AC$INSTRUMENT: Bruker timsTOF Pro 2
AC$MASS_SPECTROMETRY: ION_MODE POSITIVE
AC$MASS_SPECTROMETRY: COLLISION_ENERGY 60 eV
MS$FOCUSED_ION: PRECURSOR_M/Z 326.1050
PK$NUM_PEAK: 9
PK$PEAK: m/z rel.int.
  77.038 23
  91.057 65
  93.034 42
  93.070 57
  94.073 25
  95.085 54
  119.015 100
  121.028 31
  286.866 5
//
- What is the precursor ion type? [M+H]+
- Exact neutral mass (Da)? 325.0984
- Possible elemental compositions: C10H17ClF5N3O (-0.9 ppm), C15H19NO5S (-2.1 ppm), C12H21Cl2N3O3 (+5.3 ppm), C17H21Cl2NO (-7.1 ppm); 55 CHNOPSFCl formulas within 10 ppm
- what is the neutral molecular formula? C15H19NO5S
- What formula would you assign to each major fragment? 119.015 C4H7O2S+, 95.085 C7H11+, 93.070 C7H9+
- Lost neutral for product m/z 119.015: C11H13NO3
- double_bond_equivalents: 7
- Give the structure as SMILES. COc1cc(C(=O)O)ccc1S(=O)(=O)NC1CCCC2CC21
